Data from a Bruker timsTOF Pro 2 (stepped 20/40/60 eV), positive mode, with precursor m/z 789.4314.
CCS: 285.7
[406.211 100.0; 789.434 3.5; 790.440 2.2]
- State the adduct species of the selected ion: [2M+Na]+
- Candidate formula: C22H29N3O3
- Major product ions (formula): 406.211 C22H29N3NaO3+
